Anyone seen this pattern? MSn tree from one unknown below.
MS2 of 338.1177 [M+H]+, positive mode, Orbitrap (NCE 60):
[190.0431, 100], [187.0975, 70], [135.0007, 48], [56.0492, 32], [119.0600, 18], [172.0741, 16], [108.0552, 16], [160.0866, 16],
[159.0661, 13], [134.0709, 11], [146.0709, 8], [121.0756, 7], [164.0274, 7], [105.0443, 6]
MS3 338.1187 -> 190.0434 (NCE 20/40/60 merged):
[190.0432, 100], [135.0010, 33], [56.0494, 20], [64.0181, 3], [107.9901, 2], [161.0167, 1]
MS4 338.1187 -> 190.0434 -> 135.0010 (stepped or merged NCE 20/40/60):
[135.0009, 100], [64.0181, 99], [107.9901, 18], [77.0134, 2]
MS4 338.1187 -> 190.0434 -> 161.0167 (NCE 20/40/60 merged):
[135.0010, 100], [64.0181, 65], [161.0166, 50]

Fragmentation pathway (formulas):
C16H16N7S+ -(C7H8N4)-> C9H8N3S+ -(C3H5N)-> C6H3N2S+
C16H16N7S+ -(C7H8N4)-> C9H8N3S+ -(CH3N)-> C8H5N2S+
Formula	C16H15N7S
Smiles	Cc1cc(NC2CN(c3ncnc4ccsc34)C2)n2nccc2n1
Name	N-{5-methylpyrazolo[1,5-a]pyrimidin-7-yl}-1-{thieno[3,2-d]pyrimidin-4-yl}azetidin-3-amine
